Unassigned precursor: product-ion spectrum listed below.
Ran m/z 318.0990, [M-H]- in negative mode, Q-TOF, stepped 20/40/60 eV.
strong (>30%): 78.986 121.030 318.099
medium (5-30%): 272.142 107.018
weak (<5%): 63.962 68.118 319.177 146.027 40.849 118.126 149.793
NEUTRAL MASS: 319.1054
FORMULA: C14H19F2NO3S
GROUPS: amide, benzene ring, aryl fluoride
SMILES: S(=O)(=O)(CC(=O)NC(CC)c1cc(F)ccc1F)C(C)C
